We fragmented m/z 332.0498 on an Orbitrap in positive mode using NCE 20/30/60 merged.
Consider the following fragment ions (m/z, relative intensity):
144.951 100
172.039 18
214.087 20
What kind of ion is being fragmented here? [M+H-H2O]+
Top-ranked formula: C17H16ClNO3S
Please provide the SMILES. CC(C)N1C(=O)C(O)(CC(=O)c2ccc(Cl)s2)c2ccccc21
